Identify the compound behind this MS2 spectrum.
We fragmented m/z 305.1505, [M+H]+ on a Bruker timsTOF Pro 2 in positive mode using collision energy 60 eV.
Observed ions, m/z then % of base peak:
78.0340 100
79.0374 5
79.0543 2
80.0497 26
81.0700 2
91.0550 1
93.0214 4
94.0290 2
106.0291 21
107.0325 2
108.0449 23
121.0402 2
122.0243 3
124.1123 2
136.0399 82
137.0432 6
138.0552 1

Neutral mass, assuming [M+H]+: 305.1505 - 1.0073 = 304.1432 Da.
We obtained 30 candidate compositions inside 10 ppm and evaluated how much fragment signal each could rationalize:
C9H20N8O2S +0.8 ppm, 95%
C16H20N2O4 +3.0 ppm, 95%
C10H21N6O3P +6.4 ppm, 95%
C9H17FN8O3 +8.1 ppm, 95%
C11H18F2N6O2 -8.9 ppm, 95%
Result: C16H20N2O4 (+3.0 ppm, RDBE 8). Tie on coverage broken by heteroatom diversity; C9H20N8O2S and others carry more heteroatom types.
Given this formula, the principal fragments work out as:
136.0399 C7H6NO2+, loss of C9H15NO2
122.0243 C6H4NO2+, loss of C10H17NO2
108.0449 C6H6NO+, loss of C10H15NO3
106.0291 C6H4NO+, loss of C10H17NO3
93.0214 C5H3NO+, loss of C11H18NO3
80.0497 C5H6N+, loss of C11H15NO4
78.0340 C5H4N+, loss of C11H17NO4
Fragment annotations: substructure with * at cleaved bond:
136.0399 *C(=O)c1cccnc1OC
122.0243 *Oc1ncccc1C(*)=O
108.0449 *c1cccnc1OC
106.0291 *c1cccnc1OC
With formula C16H20N2O4, the structure that explains the spectrum is COc1ncccc1C(=O)N1C(C(=O)O)CC2CCCCC21.
